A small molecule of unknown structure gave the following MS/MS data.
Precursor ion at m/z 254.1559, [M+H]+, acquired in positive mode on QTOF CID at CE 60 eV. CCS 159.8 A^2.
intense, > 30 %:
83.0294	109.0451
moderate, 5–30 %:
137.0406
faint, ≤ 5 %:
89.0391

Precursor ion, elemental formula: C14H21FNO2+. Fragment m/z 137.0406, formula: C8H6FO+. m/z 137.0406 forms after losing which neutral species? C6H15NO. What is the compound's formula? C14H20FNO2. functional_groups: amide, alcohol, benzene ring, aryl fluoride. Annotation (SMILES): Cc1cc(F)ccc1C(=O)NC(CO)CC(C)C.
